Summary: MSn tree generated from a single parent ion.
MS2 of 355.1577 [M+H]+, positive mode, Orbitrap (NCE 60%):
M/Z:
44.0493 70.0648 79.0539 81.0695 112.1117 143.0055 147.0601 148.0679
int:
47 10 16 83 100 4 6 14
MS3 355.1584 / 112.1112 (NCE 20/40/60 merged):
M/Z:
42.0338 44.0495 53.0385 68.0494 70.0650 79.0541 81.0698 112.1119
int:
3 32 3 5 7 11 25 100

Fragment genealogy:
C18H25ClFN2O2+, minus C11H11ClFNO2 gives C7H14N+
Q: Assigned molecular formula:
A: C18H24ClFN2O2
Q: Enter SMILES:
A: CN(CC1(O)CCCC1)C(=O)NC1CC(c2ccc(F)c(Cl)c2)C1
